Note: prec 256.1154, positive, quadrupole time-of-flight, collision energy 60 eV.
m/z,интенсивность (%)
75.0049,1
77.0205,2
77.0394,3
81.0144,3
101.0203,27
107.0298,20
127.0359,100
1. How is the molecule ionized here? [M+H]+
2. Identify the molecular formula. C13H15F2NO2
3. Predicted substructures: carboxylic acid, tertiary amine, benzene ring, piperidine, aryl fluoride
4. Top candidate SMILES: O=C(O)C1CCCN(Cc2ccc(F)cc2F)C1
